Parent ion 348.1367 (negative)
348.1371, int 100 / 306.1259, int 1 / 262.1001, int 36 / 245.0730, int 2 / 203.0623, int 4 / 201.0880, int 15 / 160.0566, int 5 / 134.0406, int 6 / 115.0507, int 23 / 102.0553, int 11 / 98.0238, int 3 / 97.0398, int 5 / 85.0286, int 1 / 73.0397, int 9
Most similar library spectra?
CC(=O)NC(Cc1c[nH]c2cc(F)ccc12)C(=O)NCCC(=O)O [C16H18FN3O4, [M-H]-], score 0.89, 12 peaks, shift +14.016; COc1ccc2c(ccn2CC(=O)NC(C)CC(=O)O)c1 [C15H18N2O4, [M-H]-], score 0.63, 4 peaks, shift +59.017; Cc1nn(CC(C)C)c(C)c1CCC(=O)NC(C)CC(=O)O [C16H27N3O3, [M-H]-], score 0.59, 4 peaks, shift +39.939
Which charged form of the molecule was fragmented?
[M-H]-
Formula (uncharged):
C17H20FN3O4
Assign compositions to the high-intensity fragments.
262.1001 C13H13FN3O2-; 201.0880 C8H13N2O4-; 115.0507 C4H7N2O2-
Interpret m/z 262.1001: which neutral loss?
C4H6O2
Present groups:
carboxylic acid; amide; benzene ring; indole; aryl fluoride
State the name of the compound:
3-[2-acetamido-3-(6-fluoro-1H-indol-3-yl)propanamido]-2-methylpropanoic acid
What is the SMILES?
CC(=O)NC(Cc1c[nH]c2cc(F)ccc12)C(=O)NCC(C)C(=O)O
Instrument:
Bruker timsTOF Pro 2
Which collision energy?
stepped 20/40/60 eV
CCS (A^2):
173.9
